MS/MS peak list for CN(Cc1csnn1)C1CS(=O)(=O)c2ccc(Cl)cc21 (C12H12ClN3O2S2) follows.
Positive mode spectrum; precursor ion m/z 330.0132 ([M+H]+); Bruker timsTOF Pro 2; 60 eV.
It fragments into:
strong (>30%): 101.039 102.047
medium (5-30%): 70.995 75.024 91.054 100.023 109.012 111.000 129.045 137.015 152.027 154.972
weak (<5%): 87.001 112.008 142.972 152.003
